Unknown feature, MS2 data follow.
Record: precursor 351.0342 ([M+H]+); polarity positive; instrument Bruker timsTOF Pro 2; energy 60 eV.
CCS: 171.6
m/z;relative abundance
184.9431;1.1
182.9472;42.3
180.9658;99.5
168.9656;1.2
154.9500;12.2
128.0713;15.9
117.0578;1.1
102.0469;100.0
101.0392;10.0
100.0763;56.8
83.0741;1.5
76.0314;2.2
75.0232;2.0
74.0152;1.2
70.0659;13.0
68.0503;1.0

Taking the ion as [M+H]+, the neutral mass is 351.0342 - 1.0073 = 350.0269 Da.
Allowing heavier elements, C15H15BrN2O3 fits at +0.9 ppm (RDBE 9).
Here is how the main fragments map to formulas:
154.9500 C6H4Br+, loss of C9H12N2O3
128.0713 C6H10NO2+, loss of C9H6BrNO
100.0763 C5H10NO+, loss of C10H6BrNO2
70.0659 C4H8N+, loss of C11H8BrNO3; pyrrolinium (proline/pyrrolidine immonium)
Rough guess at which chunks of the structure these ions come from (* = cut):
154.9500 *c1ccccc1Br
128.0713 *CN1CCCC1C(=O)O
100.0763 *C(=O)C1CCCN1*
70.0659 *C1CCCN1*
Pretty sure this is C(=O)(O)C1CCCN1Cc1ncc(-c2ccccc2Br)o1 - formula checks out as C15H15BrN2O3.
Mirror-image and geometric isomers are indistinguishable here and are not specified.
